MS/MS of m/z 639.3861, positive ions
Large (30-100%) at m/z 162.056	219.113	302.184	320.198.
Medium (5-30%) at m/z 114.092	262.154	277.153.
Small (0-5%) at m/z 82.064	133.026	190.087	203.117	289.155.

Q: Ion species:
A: [2M+H]+
Q: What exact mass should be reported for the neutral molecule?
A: 319.1896
Q: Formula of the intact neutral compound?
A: C17H25N3O3
Q: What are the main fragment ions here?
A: 320.198 C17H26N3O3+; 302.184 C17H24N3O2+; 262.154 C14H20N3O2+; 219.113 C12H15N2O2+; 162.056 C9H8NO2+
Q: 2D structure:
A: CNC(=O)c1cccc(C(=O)N2CCCN(C(C)CO)CC2)c1
Q: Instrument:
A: Bruker timsTOF Pro 2
Q: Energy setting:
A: 60 eV
Q: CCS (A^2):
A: 239.1
